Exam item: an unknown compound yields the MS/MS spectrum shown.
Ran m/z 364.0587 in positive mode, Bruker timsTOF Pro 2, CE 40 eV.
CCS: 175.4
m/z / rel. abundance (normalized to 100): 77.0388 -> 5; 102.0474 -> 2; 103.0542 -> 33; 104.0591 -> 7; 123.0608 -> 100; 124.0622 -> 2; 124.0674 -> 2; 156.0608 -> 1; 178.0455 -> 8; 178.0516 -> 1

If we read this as [M+Na]+, the neutral should be 364.0587 - 22.9892 = 341.0695 Da.
Mass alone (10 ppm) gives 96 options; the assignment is C13H15F4NO3S, error -4.1 ppm, RDBE 5.
Going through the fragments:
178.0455 C5H8F3NNaO+, loss of C8H7FO2S
123.0608 C8H8F+, loss of C5H7F3NNaO3S
103.0542 C8H7+, loss of C5H8F4NNaO3S
77.0388 C6H5+, loss of C7H10F4NNaO3S; phenyl
Which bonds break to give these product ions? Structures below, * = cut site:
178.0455 *CC(=O)N(C)CC(F)(F)F
123.0608 *C(C)c1ccc(F)cc1
103.0542 *c1ccc(C(*)C)cc1
77.0388 *c1ccc(*)cc1
The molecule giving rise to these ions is CC(c1ccc(F)cc1)S(=O)(=O)CC(=O)N(C)CC(F)(F)F (C13H15F4NO3S).
